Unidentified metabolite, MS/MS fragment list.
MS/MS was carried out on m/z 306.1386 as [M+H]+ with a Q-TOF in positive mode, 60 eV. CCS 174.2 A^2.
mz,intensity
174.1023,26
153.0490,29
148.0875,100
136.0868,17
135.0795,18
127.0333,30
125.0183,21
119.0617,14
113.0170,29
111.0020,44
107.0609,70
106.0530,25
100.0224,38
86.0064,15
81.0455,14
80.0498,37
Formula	C14H19N5OS
Smiles	COCc1nc(C)cc(N2CCN(c3nccs3)CC2)n1
